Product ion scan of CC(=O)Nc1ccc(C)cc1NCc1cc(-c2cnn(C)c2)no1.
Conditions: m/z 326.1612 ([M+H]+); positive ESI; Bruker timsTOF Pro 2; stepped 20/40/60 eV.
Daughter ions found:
107.0624/12
108.0817/15
121.0769/25
122.0845/100
134.0726/11
135.0925/35
147.0926/31
150.0672/20
159.0927/23
162.0682/13
164.0951/32
177.1030/16
187.0876/18
284.1517/37
308.1514/21
326.1625/20
Ion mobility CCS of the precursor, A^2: 179.8
